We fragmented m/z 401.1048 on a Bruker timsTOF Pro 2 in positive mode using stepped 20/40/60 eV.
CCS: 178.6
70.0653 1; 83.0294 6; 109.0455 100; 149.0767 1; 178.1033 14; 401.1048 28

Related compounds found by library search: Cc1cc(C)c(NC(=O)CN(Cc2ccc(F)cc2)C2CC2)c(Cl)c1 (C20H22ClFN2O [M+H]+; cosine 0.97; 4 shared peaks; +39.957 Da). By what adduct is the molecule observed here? [M+H]+. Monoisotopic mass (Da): 400.0966. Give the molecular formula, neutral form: C19H17ClF4N2O. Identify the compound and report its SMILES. O=C(CN(Cc1ccccc1F)C1CC1)Nc1c(Cl)cccc1C(F)(F)F. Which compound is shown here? N-[2-chloro-6-(trifluoromethyl)phenyl]-2-{cyclopropyl[(2-fluorophenyl)methyl]amino}acetamide.
